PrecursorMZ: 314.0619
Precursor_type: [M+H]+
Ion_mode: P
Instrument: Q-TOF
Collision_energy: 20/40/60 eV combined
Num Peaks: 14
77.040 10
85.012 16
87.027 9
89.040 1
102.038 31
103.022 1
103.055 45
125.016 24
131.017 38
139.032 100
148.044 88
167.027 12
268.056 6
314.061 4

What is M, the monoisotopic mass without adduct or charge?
313.0539
Formula, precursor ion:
C14H17ClNO3S+
Label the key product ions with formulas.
167.027 C9H8ClO+; 148.044 C5H10NO2S+; 139.032 C8H8Cl+; 131.017 C5H7O2S+; 125.016 C7H6Cl+; 103.055 C8H7+; 102.038 C4H8NS+; 85.012 C4H5S+
m/z 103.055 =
C8H7+
Identify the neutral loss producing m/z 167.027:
C5H9NO2S
Substructure-indicative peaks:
125.016 = chlorobenzyl; 77.040 = phenyl
Empirical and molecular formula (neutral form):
C14H16ClNO3S
Degree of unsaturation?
7
What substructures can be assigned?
carboxylic acid, amide, thioether, benzene ring, aryl chloride
What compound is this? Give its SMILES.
O=C(CCc1ccccc1Cl)NC1(C(=O)O)CCSC1
